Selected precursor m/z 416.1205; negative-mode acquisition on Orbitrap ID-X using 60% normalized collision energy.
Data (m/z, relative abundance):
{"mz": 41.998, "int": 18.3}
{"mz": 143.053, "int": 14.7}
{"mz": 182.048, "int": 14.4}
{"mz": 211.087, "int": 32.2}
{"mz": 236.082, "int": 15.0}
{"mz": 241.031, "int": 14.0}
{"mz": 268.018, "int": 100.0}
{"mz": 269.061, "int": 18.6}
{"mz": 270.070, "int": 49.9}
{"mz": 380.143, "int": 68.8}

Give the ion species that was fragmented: [M+Cl]-
What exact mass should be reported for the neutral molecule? 381.1511
Molecular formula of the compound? C21H23N3O2S
Main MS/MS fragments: 380.143 C21H22N3O2S-, 268.018 C13H6N3O2S-, 236.082 C14H10N3O-, 211.087 C13H11N2O-, 41.998 CNO-
What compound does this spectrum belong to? N-(6-ETHYL-5-OXO-5,6-DIHYDROPYRIDO[2,3-B][1,5]BENZOTHIAZEPIN-9-YL)CYCLOHEXANECARBOXAMIDE
Proposed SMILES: CCN1C(=O)c2cccnc2Sc2cc(NC(=O)C3CCCCC3)ccc21
